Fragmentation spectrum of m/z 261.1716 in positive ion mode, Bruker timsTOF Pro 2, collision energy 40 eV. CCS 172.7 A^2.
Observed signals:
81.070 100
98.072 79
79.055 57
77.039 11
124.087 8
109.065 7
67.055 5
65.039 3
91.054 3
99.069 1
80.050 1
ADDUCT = [M+H]+
NEUTRAL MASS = 260.1637
PRECURSOR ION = C14H21N4O+
FRAGMENTS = 124.087 C6H10N3+, 98.072 C4H8N3+, 81.070 C6H9+, 79.055 C6H7+, 77.039 C6H5+
FORMULA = C14H20N4O
RDBE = 7
GROUPS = amide
SMILES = Cc1nc(C)n(C2CN(C(=O)C3CC3C3CC3)C2)n1
